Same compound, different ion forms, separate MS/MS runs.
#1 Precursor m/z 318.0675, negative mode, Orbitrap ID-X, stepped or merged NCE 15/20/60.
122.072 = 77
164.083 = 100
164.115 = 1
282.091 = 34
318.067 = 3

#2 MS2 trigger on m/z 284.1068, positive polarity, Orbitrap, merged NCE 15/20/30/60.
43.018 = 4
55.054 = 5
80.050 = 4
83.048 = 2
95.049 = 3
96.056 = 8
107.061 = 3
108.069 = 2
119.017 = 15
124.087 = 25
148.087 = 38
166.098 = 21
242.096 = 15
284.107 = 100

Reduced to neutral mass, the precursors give 283.0981 from 318.0675 as [M+Cl]-; 283.0995 from 284.1068 as [M+H]+.
- Neutral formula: C12H17N3O3S
- Which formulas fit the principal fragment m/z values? from the [M+H]+ precursor, 242.096 C10H16N3O2S+, 166.098 C8H12N3O+, 148.087 C8H10N3+, 124.087 C6H10N3+, 119.017 C4H7O2S+
- Compound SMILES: CC(=O)Nc1cc(C2CC2)nn1C1CCS(=O)(=O)C1
